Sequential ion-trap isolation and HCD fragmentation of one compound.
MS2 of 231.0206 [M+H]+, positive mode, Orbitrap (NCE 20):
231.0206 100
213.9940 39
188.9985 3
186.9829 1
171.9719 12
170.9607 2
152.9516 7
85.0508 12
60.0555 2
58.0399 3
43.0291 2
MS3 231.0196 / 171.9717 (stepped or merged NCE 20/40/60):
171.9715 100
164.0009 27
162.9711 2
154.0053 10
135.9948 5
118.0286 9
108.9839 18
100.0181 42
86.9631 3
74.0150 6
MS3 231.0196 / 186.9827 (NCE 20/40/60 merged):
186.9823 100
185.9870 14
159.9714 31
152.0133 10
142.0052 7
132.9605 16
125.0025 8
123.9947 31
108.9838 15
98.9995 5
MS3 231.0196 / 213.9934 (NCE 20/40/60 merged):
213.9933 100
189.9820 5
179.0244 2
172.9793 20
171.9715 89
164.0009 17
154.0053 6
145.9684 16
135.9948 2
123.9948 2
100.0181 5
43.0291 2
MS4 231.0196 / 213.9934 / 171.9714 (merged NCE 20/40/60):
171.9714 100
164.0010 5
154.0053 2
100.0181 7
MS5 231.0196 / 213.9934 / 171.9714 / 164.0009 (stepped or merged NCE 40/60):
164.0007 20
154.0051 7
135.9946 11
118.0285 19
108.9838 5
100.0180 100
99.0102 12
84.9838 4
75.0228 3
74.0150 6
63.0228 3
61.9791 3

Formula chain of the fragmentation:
C8H9Cl2N4+, minus CH5N3 gives C7H4Cl2N+
C8H9Cl2N4+, minus CH4N2 gives C7H5Cl2N2+
C8H9Cl2N4+, minus H3N gives C8H6Cl2N3+, minus CH2N2 gives C7H4Cl2N+
Identify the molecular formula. C8H8Cl2N4. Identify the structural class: Benzenoids > Benzene and substituted derivatives > Halobenzenes. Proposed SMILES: NC(N)=NN=Cc1c(Cl)cccc1Cl. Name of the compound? guanabenz.
